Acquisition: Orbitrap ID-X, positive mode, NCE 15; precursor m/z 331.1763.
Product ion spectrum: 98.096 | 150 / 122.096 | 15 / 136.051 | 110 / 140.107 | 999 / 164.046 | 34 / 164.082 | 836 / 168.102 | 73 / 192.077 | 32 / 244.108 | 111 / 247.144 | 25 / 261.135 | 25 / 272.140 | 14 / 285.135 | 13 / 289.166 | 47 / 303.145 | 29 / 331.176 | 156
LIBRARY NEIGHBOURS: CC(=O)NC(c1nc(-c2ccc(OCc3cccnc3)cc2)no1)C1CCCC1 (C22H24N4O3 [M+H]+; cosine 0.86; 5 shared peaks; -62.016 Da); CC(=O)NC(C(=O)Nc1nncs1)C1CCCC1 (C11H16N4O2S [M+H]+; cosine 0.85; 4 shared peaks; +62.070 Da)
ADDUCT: [M+H]+
FORMULA: C17H22N4O3
RDBE: 9
SMILES: c1(-c2cccnc2OCC)noc(C(NC(C)=O)C2CCCC2)n1
